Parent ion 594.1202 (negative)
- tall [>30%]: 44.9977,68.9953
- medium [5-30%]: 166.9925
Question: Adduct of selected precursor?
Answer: [M+HCOO]-
Question: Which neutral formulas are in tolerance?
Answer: C24H21F6NO7 (-0.4 ppm), C18H22F6N5O6P (+1.5 ppm), C22H27Cl2F6N3S (+2.4 ppm), C19H30F2NO11PS (-4.6 ppm); 303 CHNOPSFCl formulas within 5 ppm
Question: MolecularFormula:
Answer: C24H21F6NO7
Question: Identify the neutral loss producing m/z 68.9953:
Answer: C24H22F3NO9
Question: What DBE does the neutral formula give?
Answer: 12
Question: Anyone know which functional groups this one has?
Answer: alcohol; carbamate; benzene ring; piperidine; trifluoromethyl
Question: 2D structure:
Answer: O=C(OC(C(F)(F)F)C(F)(F)F)N1CCC(C(O)(c2ccc3c(c2)OCO3)c2ccc3c(c2)OCO3)CC1
Question: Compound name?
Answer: KML-29
Question: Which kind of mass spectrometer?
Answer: Orbitrap ID-X
Question: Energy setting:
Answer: NCE 60%
